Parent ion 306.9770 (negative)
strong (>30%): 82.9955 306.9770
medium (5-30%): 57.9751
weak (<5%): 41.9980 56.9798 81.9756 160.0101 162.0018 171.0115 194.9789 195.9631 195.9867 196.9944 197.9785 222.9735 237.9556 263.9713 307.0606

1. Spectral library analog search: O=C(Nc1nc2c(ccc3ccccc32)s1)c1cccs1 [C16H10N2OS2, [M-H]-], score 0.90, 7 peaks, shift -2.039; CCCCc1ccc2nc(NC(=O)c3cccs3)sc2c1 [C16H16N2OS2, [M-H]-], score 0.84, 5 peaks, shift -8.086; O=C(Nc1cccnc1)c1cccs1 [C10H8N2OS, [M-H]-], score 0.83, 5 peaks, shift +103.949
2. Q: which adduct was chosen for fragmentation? [M-H]-
3. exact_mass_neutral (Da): 307.9845
4. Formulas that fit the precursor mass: C12H9N2O2PS2 (-0.1 ppm), C12H11Cl2FO2S (+0.6 ppm), C13H9ClN2OS2 (-0.7 ppm), C10H10ClFN2O2S2 (-4.4 ppm), C13H3ClF6 (+5.0 ppm); 40 CHNOPSFCl formulas within 5 ppm
5. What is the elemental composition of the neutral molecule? C13H9ClN2OS2
6. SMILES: Cc1cc(Cl)cc2sc(NC(=O)c3cccs3)nc12
7. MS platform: Orbitrap ID-X, MSn scans merged into one pseudo-MS2
8. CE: stepped or merged NCE 20/40/45/60
